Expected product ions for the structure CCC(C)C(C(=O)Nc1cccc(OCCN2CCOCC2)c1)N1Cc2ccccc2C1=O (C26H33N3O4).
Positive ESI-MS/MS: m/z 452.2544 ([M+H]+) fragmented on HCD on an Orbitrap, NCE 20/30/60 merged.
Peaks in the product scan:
69.0695 9
114.0911 5
134.0597 30
146.0597 45
202.1225 100
230.1173 22
452.2538 7
